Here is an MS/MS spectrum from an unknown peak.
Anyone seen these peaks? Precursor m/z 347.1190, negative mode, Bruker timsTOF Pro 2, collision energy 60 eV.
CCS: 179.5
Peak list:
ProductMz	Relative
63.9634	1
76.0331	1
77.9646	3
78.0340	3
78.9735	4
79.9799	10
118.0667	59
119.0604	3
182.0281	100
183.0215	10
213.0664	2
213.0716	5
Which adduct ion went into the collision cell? [M-H]-
Uncharged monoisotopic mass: 348.1256
Precursor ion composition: C16H19N4O3S-
Can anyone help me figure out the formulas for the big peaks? 213.0716 C9H13N2O2S-; 182.0281 C8H8NO2S-; 79.9799 H2NO2S-
The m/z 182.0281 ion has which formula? C8H8NO2S-
Single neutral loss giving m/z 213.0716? C7H6N2O
What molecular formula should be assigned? C16H20N4O3S
In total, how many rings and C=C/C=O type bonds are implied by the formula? 9
Substructures: sulfonamide; urea; benzene ring; pyridine
Candidate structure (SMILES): CC(c1ccc(S(N)(=O)=O)cc1)N(C)C(=O)NCc1cccnc1
